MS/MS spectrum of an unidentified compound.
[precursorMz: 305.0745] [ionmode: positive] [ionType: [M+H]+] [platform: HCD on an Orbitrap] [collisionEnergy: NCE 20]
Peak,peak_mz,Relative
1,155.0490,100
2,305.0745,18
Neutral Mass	304.0670
Precursor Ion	C18H13N2OS+
Fragments	155.0490 C11H7O+
Formula	C18H12N2OS
Rdbe	14
Groups	amide, benzene ring, thiazole
Smiles	N(C(=O)c1ccc2ccccc2c1)c1nc2ccccc2s1
Name	N-(1,3-benzothiazol-2-yl)naphthalene-2-carboxamide
